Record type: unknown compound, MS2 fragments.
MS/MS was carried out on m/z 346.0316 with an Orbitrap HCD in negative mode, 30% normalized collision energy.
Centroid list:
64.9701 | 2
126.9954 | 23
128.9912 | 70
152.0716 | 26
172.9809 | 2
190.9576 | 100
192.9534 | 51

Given [M-H]-, one obtains M = 346.0316 + 1.0073 = 347.0389 Da.
formula_candidates=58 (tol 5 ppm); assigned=C14H15ClFNO4S; error=-1.6 ppm; rdbe=7
Explaining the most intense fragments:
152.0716 C8H10NO2-, loss of C6H4ClFO2S
128.9912 C6H3ClF-, loss of C8H11NO4S
Each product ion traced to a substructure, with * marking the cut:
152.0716 *N1CC2CCCC2C1C(=O)O
128.9912 *c1cccc(Cl)c1F
Annotation: O=C(O)C1C2CCCC2CN1S(=O)(=O)c1cccc(Cl)c1F, C14H15ClFNO4S
